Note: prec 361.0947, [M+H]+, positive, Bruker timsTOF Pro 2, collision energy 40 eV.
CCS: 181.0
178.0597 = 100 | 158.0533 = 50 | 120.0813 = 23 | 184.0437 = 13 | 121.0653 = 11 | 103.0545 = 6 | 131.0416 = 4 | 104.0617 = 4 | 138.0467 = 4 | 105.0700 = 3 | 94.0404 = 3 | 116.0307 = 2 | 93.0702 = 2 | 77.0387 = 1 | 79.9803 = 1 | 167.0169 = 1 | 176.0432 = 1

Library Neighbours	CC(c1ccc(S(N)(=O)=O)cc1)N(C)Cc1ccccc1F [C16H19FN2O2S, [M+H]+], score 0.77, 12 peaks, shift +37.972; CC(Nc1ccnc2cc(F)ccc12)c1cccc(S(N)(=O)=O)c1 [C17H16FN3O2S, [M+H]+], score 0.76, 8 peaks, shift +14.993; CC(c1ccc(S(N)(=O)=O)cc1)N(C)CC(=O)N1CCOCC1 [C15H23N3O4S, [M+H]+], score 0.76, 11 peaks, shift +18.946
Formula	C14H15F3N4O2S
Fragments	184.0437 C8H10NO2S+; 178.0597 C6H7F3N3+; 103.0545 C8H7+
Smiles	CC(c1ccc(S(N)(=O)=O)cc1)N(C)c1nccc(C(F)(F)F)n1
